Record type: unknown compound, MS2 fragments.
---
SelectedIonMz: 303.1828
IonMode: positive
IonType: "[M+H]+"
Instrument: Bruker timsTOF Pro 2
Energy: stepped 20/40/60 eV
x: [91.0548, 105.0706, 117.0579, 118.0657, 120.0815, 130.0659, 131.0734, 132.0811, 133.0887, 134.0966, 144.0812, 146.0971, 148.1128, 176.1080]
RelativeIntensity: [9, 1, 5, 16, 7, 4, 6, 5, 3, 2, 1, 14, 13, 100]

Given [M+H]+, one obtains M = 303.1828 - 1.0073 = 302.1755 Da.
Formula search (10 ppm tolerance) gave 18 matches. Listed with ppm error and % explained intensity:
C16H22N4O2 +4.1 ppm, 100%
C11H23ClN8 +7.0 ppm, 73%
C9H19FN10O +9.2 ppm, 98%
Fragment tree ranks C16H22N4O2 first (+4.1 ppm, RDBE 8).
Which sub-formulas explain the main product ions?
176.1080 C11H14NO+, loss of C5H9N3O
148.1128 C10H14N+, loss of C6H9N3O2
146.0971 C10H12N+, loss of C6H11N3O2
132.0811 C9H10N+, loss of C7H13N3O2
131.0734 C9H9N+, loss of C7H14N3O2
120.0815 C8H10N+, loss of C8H13N3O2
118.0657 C8H8N+, loss of C8H15N3O2
117.0579 C8H7N+, loss of C8H16N3O2
91.0548 C7H7+, loss of C9H16N4O2; benzyl/tropylium
Substructures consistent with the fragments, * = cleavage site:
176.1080 *Cc1ccccc1N1CCOCC1
132.0811 *CN(C)Cc1ccccc1*
131.0734 *CN(C)Cc1ccccc1*
120.0815 *c1ccccc1CN(*)C
Identified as Cc1nnc(CN(C)Cc2ccccc2N2CCOCC2)o1 (molecular formula C16H22N4O2).
